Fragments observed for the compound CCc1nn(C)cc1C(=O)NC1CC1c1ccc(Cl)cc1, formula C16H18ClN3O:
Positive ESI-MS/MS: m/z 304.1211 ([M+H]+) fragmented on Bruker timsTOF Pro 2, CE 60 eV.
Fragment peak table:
75.0229/24
82.0289/43
83.0604/27
89.0389/13
91.0541/10
92.0492/9
95.0597/10
103.0180/36
109.0760/19
115.0545/100
116.0621/69
123.0475/12
125.0154/28
166.0655/12
174.0195/11
